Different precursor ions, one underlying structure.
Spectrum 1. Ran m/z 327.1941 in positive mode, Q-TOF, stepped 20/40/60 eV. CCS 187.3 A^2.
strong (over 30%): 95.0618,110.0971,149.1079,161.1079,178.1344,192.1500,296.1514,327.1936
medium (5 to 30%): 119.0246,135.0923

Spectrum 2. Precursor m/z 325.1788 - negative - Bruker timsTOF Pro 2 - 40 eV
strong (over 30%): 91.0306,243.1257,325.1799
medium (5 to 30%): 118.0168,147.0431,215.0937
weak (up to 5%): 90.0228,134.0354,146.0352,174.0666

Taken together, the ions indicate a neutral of 326.1868 from 327.1941 as [M+H]+; 326.1861 from 325.1788 as [M-H]-.
Q: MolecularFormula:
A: C17H22N6O
Q: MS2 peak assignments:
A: from the [M+H]+ precursor, 296.1514 C16H18N5O+; 192.1500 C11H18N3+; 178.1344 C10H16N3+; 110.0971 C7H12N+; 95.0618 C5H7N2+
Q: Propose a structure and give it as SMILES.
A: CN1CCCC(CNC(=O)c2cc(C#N)c[nH]2)C1c1ccnn1C
